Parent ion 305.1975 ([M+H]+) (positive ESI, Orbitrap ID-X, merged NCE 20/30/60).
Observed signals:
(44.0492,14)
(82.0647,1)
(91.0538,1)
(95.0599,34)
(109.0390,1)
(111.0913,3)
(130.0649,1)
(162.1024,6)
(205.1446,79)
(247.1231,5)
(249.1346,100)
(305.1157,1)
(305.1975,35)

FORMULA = C16H24N4O2
SMILES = Cc1cc(N2CC3CN(C(=O)OC(C)(C)C)CC3C2)ncn1
